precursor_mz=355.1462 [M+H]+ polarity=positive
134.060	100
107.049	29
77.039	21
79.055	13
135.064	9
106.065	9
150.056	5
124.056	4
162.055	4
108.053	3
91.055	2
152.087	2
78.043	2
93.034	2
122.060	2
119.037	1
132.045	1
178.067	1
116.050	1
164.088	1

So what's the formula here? C20H19FN2O3
Peaks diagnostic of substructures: 91.055 = benzyl/tropylium, 77.039 = phenyl
Determine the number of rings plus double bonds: 12
Identify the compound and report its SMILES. O=C(CCN1C(=O)COc2ccccc21)N1CCCc2ccc(F)cc21
MS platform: Bruker timsTOF Pro 2
CE: 60 eV
Collision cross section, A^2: 181.8
